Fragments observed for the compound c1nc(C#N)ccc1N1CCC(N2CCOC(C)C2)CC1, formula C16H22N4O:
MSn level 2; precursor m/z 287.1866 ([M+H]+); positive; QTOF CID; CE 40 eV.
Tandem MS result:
m/z | 103.030 | 105.046 | 130.041 | 132.056 | 144.058 | 157.066 | 158.073 | 159.092 | 170.072 | 171.080 | 184.088 | 186.104
Intensity | 124 | 31 | 349 | 394 | 143 | 58 | 423 | 35 | 40 | 75 | 42 | 999
CCS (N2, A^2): 176.4
